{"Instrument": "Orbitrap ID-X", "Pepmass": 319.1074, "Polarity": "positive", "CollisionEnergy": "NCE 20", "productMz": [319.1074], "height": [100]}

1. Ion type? [M+H]+
2. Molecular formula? C19H14N2O3
3. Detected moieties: amide, benzene ring, pyridine, furan
4. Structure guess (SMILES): O=C(NCc1cncc(-c2ccoc2)c1)c1cc2ccccc2o1
